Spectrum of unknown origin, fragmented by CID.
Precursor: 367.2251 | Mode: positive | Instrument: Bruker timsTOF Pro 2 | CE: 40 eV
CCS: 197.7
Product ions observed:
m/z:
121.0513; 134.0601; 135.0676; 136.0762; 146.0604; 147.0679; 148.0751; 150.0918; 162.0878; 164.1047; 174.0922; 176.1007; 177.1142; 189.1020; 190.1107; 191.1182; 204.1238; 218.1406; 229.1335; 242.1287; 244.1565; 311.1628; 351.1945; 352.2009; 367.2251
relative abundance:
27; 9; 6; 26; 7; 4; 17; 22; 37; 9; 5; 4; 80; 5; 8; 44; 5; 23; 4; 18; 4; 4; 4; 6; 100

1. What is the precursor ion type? [M+H]+
2. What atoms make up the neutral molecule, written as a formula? C20H26N6O
3. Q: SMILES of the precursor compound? COc1cccc(N2CCN(c3ccc4nnc(C(C)(C)C)n4n3)CC2)c1
